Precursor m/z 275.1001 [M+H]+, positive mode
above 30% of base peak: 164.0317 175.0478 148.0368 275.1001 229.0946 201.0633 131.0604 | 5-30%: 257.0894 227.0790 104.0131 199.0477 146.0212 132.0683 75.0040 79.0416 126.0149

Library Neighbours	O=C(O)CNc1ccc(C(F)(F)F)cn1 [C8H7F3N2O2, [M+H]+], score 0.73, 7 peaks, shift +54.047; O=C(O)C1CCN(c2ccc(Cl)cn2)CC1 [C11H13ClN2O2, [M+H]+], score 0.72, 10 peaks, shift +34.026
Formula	C12H13F3N2O2
Fragments	229.0946 C11H12F3N2+, 201.0633 C9H8F3N2+, 175.0478 C7H6F3N2+, 148.0368 C6H5F3N+, 131.0604 C8H7N2+
Neutral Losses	CH2O2 (formic acid (or H2O + CO)) to 229.0946
Rdbe	6
Smiles	O=C(O)C1CCN(c2ccc(C(F)(F)F)cn2)CC1
Instrument	Orbitrap ID-X, MSn scans merged into one pseudo-MS2
Collision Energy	merged NCE 20/30/40/45/60
